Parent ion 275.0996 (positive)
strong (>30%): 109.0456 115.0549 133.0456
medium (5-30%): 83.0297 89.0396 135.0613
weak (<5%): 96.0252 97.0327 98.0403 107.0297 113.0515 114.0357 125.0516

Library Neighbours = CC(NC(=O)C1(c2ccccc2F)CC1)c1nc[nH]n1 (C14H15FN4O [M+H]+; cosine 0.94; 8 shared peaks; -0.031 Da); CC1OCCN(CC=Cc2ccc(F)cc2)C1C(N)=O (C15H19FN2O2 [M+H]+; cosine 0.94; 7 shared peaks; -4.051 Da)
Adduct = [M+H]+
Neutral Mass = 274.0918
Formula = C15H12F2N2O
Smiles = O=C(Nc1ccncc1F)C1(c2cccc(F)c2)CC1
Instrument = Bruker timsTOF Pro 2
Collision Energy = 60 eV
Ccs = 162.5
